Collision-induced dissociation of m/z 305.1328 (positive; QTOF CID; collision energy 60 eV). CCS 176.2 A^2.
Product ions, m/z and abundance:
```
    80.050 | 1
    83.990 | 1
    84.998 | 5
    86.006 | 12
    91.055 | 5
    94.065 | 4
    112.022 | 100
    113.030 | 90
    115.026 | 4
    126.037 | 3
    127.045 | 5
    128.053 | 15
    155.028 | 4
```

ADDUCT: [M+H]+
PRECURSOR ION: C16H21N2O2S+
FRAGMENTS: 155.028 C6H7N2OS+, 128.053 C6H10NS+, 127.045 C6H9NS+, 113.030 C5H7NS+, 112.022 C5H6NS+, 91.055 C7H7+, 86.006 C3H4NS+, 84.998 C3H3NS+
FORMULA: C16H20N2O2S
GROUPS: amide, alcohol, benzene ring, thiazole
SMILES: c1ccc(CC(CO)NC(=O)c2cnc(C(C)C)s2)cc1
